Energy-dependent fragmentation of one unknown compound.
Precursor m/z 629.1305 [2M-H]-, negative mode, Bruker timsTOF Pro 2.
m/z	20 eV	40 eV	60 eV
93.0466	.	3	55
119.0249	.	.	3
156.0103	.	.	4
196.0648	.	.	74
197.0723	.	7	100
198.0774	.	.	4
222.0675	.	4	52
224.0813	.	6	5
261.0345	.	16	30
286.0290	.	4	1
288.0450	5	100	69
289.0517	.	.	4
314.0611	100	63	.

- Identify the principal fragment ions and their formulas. 288.0450 C13H10N3O3S-; 197.0723 C12H9N2O-; 93.0466 C5H5N2-
- What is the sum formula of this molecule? C15H13N3O3S
- Elucidated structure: C(C#C)NS(=O)(=O)c1cccc(C(=O)Nc2ccncc2)c1
